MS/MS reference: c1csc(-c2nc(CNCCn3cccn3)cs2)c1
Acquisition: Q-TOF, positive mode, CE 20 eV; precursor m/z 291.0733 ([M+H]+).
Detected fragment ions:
strong (>30%): 179.9943 291.0733
medium (5-30%): 223.0361 248.0311 181.9902
weak (<5%): 225.0331
CCS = 166.1
